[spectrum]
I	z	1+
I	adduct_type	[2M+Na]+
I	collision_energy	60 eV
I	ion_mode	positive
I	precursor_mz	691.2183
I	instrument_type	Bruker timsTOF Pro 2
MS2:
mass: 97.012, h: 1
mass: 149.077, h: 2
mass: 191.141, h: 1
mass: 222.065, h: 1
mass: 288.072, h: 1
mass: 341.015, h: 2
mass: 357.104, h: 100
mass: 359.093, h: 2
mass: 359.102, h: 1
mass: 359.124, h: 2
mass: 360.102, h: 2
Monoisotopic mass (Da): 334.1151. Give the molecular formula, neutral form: C17H19FN2O2S.
